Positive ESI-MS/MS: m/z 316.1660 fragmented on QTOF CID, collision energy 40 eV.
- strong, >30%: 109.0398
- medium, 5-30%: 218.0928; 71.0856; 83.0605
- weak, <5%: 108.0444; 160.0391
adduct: [M+H]+
formula: C17H21N3O3
groups: ester, amide, benzene ring, pyrazole
smiles: CCC(CC)C(=O)Oc1ccc(NC(=O)c2cnn(C)c2)cc1
